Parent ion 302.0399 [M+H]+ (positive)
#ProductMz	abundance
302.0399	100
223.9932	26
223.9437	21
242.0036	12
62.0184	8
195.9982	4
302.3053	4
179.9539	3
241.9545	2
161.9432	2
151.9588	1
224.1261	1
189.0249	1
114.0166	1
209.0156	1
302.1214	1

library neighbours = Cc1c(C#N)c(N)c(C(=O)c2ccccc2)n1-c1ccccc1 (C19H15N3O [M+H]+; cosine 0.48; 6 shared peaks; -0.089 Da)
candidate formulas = C16H12ClNOS (-0.6 ppm), C8H7F4N3O5 (+1.5 ppm), C13H10ClF2NO3 (+3.0 ppm), C12H13FNO3PS (-3.8 ppm), C19H5F2NO (-4.3 ppm); 27 CHNOPSFCl formulas within 5 ppm
formula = C16H12ClNOS
fragments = 223.9932 C10H7ClNOS+, 195.9982 C9H7ClNS+
neutral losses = C6H6 (benzene) to 223.9932
groups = benzene ring, pyridine, aryl chloride
smiles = Cn1c(=O)c(Sc2ccccc2)c(Cl)c2ccccc21
instrument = Orbitrap ID-X
collision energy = 20% (normalized)
